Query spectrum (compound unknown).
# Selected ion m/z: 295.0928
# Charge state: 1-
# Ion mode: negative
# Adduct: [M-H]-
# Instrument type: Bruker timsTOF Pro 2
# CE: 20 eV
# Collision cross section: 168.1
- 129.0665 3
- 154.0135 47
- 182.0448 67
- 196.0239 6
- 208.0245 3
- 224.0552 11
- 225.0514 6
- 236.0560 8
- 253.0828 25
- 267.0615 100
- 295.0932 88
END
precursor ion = C14H16FN2O2S-
formula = C14H17FN2O2S
smiles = CC(=O)NCCC(=O)NC1CCSc2c(F)cccc21
